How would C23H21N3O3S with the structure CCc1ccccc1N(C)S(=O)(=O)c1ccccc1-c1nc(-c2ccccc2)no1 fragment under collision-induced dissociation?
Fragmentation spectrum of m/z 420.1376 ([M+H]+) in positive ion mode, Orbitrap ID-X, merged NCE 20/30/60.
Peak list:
- 0-5%: 134.0962 [C9H12N+], 285.0333
- 5-30%: 150.0912, 302.0850, 420.1377 [C23H22N3O3S+]
- 30-100%: 120.0806 [C8H10N+], 135.1040 [C9H13N+]
